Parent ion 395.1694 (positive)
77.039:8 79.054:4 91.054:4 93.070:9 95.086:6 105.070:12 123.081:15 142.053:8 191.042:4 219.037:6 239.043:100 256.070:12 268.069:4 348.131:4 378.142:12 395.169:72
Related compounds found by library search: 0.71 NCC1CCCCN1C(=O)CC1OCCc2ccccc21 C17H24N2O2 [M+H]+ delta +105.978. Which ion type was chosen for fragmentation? [M+H]+. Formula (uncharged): C19H21F3N4O2. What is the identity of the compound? N-{3-amino-7-oxaspiro[3.5]nonan-1-yl}-1-phenyl-5-(trifluoromethyl)-1H-pyrazole-3-carboxamide. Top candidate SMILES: NC1CC(NC(=O)c2cc(C(F)(F)F)n(-c3ccccc3)n2)C12CCOCC2. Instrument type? Bruker timsTOF Pro 2. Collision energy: 20/40/60 eV combined. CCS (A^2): 196.6.
